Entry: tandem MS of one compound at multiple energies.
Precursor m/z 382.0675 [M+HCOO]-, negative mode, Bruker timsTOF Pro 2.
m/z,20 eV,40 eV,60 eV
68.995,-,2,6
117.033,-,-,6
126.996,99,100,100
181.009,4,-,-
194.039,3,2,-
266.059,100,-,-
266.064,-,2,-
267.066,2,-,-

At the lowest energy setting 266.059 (C13H13ClNO3-) is the base peak; at the highest, 126.996 (C6H4ClO-) is.
Label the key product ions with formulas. 266.059 C13H13ClNO3-, 126.996 C6H4ClO-
Provide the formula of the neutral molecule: C14H15ClF3NO3
Molecular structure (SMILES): CC(Oc1cccc(Cl)c1)C(=O)N1CCC(O)(C(F)(F)F)C1
